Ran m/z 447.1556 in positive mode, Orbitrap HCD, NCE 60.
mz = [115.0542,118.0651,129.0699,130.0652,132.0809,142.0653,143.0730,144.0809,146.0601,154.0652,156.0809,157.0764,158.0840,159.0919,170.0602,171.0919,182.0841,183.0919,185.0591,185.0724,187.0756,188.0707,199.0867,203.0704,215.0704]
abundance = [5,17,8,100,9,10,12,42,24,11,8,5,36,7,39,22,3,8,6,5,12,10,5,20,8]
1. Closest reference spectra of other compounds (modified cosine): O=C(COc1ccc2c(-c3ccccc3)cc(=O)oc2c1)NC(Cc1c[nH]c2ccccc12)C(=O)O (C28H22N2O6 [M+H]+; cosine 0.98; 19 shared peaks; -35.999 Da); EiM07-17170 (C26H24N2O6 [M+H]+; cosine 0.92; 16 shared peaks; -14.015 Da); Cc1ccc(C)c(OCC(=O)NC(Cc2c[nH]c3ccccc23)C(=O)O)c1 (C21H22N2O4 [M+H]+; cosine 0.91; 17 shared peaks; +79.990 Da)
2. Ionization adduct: [M+H]+
3. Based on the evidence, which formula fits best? C25H22N2O6
4. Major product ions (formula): 171.0919 C11H11N2+, 170.0602 C11H8NO+, 158.0840 C10H10N2+, 144.0809 C10H10N+, 130.0652 C9H8N+
5. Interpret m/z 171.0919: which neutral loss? C14H12O6
6. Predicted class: Organic acids and derivatives > Carboxylic acids and derivatives > Amino acids, peptides, and analogues
7. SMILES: O=C(COc1ccc2c3c(c(=O)oc2c1)CCC3)NC(Cc1c[nH]c2ccccc12)C(=O)O
